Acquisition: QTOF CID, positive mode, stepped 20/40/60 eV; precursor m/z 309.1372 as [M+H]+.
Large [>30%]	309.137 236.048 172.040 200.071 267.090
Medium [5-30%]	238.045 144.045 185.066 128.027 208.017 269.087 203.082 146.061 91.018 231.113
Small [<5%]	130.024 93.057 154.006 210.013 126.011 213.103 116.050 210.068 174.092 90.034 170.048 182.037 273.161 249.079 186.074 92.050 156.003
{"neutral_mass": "308.1292", "fragments": "236.048 C12H11ClNO2+; 200.071 C12H10NO2+; 172.040 C10H6NO2+", "formula": "C16H21ClN2O2", "rdbe": "7", "smiles": "CC(C)N(C)C(=O)c1ccc(Cl)c(NC(=O)C2CCC2)c1"}
